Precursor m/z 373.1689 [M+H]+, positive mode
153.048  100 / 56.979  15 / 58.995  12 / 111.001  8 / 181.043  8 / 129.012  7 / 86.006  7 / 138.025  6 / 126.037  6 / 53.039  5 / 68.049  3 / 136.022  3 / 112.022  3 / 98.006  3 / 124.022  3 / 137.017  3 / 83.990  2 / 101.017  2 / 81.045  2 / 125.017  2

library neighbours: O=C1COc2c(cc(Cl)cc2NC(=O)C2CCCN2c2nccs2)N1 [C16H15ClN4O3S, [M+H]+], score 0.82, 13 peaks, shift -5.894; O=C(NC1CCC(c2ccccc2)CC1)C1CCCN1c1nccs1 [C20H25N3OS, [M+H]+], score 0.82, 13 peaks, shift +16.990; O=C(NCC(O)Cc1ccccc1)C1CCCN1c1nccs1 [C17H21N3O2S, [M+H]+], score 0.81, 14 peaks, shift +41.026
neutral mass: 372.1620
candidate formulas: C15H29FO7S (-0.5 ppm), C17H26FN2O4P (+0.5 ppm), C19H24N4O2S (-1.0 ppm), C21H25ClN2O2 (+3.1 ppm); 40 CHNOPSFCl formulas within 5 ppm
formula: C19H24N4O2S
smiles: CN(C)C(=O)C(Cc1ccccc1)NC(=O)C1CCCN1c1nccs1
name: N,N-dimethyl-3-phenyl-2-{[1-(1,3-thiazol-2-yl)pyrrolidin-2-yl]formamido}propanamide
instrument: Orbitrap ID-X, MSn scans merged into one pseudo-MS2
collision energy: NCE 20/30/40/60 merged
